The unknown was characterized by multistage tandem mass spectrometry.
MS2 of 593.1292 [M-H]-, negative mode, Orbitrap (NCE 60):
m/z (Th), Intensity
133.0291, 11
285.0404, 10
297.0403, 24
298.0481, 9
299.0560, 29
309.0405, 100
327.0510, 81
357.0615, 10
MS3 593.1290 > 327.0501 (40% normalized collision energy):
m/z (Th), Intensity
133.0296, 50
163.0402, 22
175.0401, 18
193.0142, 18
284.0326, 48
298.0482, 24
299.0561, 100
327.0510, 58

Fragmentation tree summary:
C30H25O13- -(C13H14O6)-> C17H11O7-
- Predicted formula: C30H26O13
- Classification: Phenylpropanoids and polyketides / Flavonoids
- To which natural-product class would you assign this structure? Shikimates and Phenylpropanoids / Flavonoids / Flavones
- Structure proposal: O=C(C=Cc1ccc(O)cc1)OC1C(c2c(O)cc(O)c3c(=O)cc(-c4ccc(O)c(O)c4)oc23)OC(CO)C(O)C1O
- Can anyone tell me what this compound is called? Orientin-2''-O-p-trans-coumarate
